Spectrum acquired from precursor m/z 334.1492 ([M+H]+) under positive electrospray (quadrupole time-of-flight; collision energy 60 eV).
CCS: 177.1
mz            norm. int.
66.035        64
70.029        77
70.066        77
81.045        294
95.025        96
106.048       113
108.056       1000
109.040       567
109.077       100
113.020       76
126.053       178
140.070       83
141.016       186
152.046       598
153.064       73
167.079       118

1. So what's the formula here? C13H18F3N5O2
2. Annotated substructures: methoxy; tertiary amine; urea; piperazine; pyrimidine; trifluoromethyl
3. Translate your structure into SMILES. COc1nccc(NC(=O)N2CCN(CC(F)(F)F)C(C)C2)n1
4. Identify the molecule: N-(2-methoxypyrimidin-4-yl)-3-methyl-4-(2,2,2-trifluoroethyl)piperazine-1-carboxamide
